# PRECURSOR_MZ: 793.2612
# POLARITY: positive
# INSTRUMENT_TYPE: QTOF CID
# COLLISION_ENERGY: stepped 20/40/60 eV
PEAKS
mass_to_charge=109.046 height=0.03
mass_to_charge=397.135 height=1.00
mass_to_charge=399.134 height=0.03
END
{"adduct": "[2M+H]+", "formula": "C17H21FN4O4S"}
